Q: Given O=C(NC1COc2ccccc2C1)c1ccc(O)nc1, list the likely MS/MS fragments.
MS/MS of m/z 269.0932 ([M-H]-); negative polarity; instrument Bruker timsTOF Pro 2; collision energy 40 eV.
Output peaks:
mz_values = [94.0286, 107.0493, 119.0250, 120.0580, 137.0351, 138.0336, 148.0751]
intensity_values = [7, 63, 100, 11, 22, 4, 4]
assignment = ["C5H4NO-", "C7H7O-", "C6H3N2O-", "C8H8O-", "C6H5N2O2-", "", "C9H10NO-"]
CCS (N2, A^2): 185.0
